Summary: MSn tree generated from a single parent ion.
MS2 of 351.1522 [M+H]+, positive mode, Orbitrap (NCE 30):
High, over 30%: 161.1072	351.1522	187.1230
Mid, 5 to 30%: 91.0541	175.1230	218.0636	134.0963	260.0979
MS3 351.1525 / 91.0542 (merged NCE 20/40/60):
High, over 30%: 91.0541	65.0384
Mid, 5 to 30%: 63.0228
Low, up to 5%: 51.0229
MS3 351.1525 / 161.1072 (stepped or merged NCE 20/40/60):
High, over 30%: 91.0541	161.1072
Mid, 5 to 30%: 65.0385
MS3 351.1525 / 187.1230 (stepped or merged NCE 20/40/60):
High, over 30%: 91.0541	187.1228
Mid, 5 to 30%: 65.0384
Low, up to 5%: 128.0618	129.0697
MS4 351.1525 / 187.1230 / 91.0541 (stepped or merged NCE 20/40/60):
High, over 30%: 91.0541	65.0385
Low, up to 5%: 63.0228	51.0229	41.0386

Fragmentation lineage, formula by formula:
C21H23N2OS+, minus C14H16N2OS gives C7H7+
C21H23N2OS+, minus C11H10OS gives C10H13N2+
Formula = C21H22N2OS
Smiles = Cc1ccc2scc(N3CCN(Cc4ccccc4)CC3)c(=O)c2c1
Name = 3-(4-benzylpiperazin-1-yl)-6-methyl-4H-thiochromen-4-one
